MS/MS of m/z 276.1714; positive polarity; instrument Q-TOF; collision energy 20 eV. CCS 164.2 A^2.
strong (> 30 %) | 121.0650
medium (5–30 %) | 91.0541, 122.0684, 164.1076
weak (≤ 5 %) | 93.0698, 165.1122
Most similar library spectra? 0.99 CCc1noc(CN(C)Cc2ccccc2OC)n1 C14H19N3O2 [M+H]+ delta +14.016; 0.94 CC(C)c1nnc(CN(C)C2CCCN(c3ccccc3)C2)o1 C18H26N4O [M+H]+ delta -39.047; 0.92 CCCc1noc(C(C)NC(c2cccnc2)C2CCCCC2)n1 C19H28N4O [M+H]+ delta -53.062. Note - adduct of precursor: [M+H]+. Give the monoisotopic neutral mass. 275.1634. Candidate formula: C15H21N3O2. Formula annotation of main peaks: 164.1076 C10H14NO+; 121.0650 C8H9O+; 91.0541 C7H7+. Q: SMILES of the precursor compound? COc1ccccc1CN(C)Cc1nc(C(C)C)no1.
